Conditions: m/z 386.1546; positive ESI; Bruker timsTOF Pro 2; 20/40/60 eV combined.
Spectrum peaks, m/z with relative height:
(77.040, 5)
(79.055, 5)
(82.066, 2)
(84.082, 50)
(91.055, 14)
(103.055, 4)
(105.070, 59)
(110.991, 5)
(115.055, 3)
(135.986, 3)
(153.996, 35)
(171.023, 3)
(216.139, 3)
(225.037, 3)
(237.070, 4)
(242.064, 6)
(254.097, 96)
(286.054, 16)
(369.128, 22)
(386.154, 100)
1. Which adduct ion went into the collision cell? [M+H]+
2. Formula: C20H23N3O3S
3. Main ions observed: 369.128 C20H21N2O3S+; 153.996 C6H4NO2S+; 110.991 C5H3OS+; 105.070 C8H9+; 91.055 C7H7+; 84.082 C5H10N+; 79.055 C6H7+; 77.040 C6H5+
4. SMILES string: NC(=O)c1csc(C(=O)NC2CCN(C(=O)CCc3ccccc3)CC2)c1
